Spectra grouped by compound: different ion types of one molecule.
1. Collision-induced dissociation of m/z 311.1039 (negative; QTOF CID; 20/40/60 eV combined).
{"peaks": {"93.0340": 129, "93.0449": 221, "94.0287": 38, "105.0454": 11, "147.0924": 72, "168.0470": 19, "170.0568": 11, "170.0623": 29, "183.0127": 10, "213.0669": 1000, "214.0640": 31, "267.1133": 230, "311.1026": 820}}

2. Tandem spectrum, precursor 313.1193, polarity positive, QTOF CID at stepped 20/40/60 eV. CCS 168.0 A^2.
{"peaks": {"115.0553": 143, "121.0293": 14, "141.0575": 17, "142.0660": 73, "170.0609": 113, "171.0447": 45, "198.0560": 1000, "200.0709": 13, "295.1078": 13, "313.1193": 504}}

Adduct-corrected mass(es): 312.1112 from 311.1039 as [M-H]-; 312.1120 from 313.1193 as [M+H]+.
Q: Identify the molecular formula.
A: C17H16N2O4
Q: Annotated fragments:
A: from the [M-H]- precursor, 267.1133 C16H15N2O2-; 213.0669 C12H9N2O2-; 94.0287 C5H4NO-; 93.0340 C6H5O-
Q: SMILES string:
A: c1ccc(C(=O)N2CCC(C(=O)O)C2)c(Oc2cccnc2)c1
